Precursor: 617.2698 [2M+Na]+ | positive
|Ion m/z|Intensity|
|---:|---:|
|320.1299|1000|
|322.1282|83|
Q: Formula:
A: C15H23NO3S
Q: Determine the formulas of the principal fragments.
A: 320.1299 C15H23NNaO3S+
Q: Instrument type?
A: Bruker timsTOF Pro 2
Q: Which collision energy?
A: 40 eV
Q: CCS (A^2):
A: 254.2
